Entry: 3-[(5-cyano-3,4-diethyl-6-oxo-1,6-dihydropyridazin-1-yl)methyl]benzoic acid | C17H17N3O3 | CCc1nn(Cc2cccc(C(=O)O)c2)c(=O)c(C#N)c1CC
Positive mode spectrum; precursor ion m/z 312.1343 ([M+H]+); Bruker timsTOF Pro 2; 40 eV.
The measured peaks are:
77.0388	8 C6H5+
79.0542	6 C6H7+
107.0497	9 C7H7O+
135.0445	100 C8H7O2+
136.0763	4 C8H10NO+
237.0895	5
250.0978	25 C15H12N3O+
294.1239	5 C17H16N3O2+
